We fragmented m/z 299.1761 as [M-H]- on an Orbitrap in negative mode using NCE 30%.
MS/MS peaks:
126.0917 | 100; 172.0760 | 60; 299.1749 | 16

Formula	C18H24N2O2
Groups	amide, lactam, benzene ring
Smiles	C1(=O)CC(NC(=O)C2CCCCC2)CN1c1ccc(C)cc1
